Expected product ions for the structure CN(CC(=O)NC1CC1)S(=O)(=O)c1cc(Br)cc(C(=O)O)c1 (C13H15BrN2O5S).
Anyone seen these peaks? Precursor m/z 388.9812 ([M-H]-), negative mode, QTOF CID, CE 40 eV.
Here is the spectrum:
78.920  65 = Br- / 127.086  5 = C6H11N2O- / 154.949  29 = C6H4Br- / 209.988  3 = C8H4NO4S- / 209.993  5 / 218.910  100 = C6H4BrO2S-
